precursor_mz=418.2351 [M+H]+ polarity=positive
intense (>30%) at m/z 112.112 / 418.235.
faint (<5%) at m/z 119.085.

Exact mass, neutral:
417.2277
Formula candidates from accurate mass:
C23H27N7O (+0.3 ppm), C19H32FN3O6 (+0.7 ppm), C22H31F4NO2 (-3.0 ppm), C21H32N5O2P (-3.7 ppm); 41 CHNOPSFCl formulas within 5 ppm
MolecularFormula:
C23H27N7O
Annotate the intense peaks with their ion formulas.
112.112 C7H14N+
Putative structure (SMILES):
CCOc1ccc2cc(-c3nn(CC4CCN(C)CC4)c4ncnc(N)c34)ccc2n1
Which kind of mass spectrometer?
Orbitrap ID-X
Collision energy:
NCE 20
